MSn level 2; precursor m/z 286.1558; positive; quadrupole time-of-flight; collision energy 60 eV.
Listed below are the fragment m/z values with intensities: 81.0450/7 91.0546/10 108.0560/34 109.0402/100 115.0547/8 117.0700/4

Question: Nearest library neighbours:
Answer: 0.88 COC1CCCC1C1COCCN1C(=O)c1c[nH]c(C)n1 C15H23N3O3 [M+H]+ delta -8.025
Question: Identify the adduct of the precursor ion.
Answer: [M+H]+
Question: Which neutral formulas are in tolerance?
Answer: C8H21ClFN7O (+1.8 ppm), C16H19N3O2 (+2.8 ppm), C15H24ClNO2 (-3.6 ppm); 21 CHNOPSFCl formulas within 10 ppm
Question: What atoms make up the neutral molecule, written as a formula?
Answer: C16H19N3O2
Question: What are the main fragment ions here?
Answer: 115.0547 C9H7+, 109.0402 C5H5N2O+, 108.0560 C5H6N3+, 91.0546 C7H7+, 81.0450 C4H5N2+
Question: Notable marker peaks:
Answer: 91.0546 = benzyl/tropylium
Question: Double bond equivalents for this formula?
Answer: 9
Question: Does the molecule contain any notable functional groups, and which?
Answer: amide; benzene ring; morpholine; pyrazole
Question: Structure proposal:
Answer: Cc1c[nH]nc1C(=O)N1CCOCC1Cc1ccccc1
Question: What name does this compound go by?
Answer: 3-benzyl-4-(4-methyl-1H-pyrazole-3-carbonyl)morpholine
